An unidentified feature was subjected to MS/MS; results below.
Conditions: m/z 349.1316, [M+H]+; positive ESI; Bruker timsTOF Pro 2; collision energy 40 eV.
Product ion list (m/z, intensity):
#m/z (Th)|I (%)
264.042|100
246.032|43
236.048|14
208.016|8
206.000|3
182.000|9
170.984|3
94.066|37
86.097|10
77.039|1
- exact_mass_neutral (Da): 348.1232
- Formula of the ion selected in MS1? C14H20F3N4OS+
- Annotated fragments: 264.042 C9H9F3N3OS+; 246.032 C9H7F3N3S+; 236.048 C8H9F3N3S+; 208.016 C6H5F3N3S+; 182.000 C4H3F3N3S+; 94.066 C6H8N+; 86.097 C5H12N+
- Suggest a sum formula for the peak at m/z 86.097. C5H12N+
- Losses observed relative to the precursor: C5H11N (piperidine) to 264.042
- What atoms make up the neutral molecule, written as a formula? C14H19F3N4OS
- Note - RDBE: 6
- Which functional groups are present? amide, aniline nitrogen, piperidine, trifluoromethyl
- Candidate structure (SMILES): O=C(C1CCN(c2nnc(C(F)(F)F)s2)CC1)N1CCCCC1
